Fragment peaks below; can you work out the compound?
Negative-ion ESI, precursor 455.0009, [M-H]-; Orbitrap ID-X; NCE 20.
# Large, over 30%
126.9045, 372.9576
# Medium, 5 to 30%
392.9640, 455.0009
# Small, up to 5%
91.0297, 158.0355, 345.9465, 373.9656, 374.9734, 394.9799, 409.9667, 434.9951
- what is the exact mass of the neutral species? 456.0095
- Calculated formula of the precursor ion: C16H13FIN4O3-
- How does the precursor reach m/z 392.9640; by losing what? C2H6O2
- Which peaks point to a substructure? 126.9045 = iodide
- What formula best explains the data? C16H14FIN4O3
- Rings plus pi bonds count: 11
- What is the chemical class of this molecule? Imidazopyridines
- Which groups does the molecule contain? amide; alcohol; aniline nitrogen; benzene ring; pyridine; imidazole; aryl fluoride
- Please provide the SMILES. O=C(NOCCO)c1ccc2cncn2c1Nc1ccc(I)cc1F
